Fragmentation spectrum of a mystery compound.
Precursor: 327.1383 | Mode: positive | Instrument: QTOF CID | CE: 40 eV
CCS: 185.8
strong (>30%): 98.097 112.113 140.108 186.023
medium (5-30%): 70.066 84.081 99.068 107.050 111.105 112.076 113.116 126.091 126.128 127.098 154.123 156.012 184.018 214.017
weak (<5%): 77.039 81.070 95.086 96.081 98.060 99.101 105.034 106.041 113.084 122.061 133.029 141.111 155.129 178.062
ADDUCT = [M+H]+
FORMULA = C15H22N2O4S
SMILES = CC1CCCC(C)N1C(=O)COc1ccc(S(N)(=O)=O)cc1
